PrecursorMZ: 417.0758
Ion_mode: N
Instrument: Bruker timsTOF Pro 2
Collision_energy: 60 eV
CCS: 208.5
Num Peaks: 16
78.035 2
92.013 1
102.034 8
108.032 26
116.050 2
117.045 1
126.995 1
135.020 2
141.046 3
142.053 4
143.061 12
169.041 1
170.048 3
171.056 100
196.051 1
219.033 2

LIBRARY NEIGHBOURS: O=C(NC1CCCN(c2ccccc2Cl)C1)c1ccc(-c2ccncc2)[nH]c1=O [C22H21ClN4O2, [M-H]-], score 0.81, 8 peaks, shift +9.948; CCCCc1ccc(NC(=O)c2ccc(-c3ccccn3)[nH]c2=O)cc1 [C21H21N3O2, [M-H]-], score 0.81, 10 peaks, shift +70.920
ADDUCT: [M-H]-
FORMULA: C22H15ClN4O3
FRAGMENTS: 171.056 C10H7N2O-, 143.061 C9H7N2-
GROUPS: amide, benzene ring, pyridine, aryl chloride
SMILES: O=C(Nc1ccc(Oc2ccc(Cl)cc2)nc1)c1ccc(-c2ccncc2)[nH]c1=O
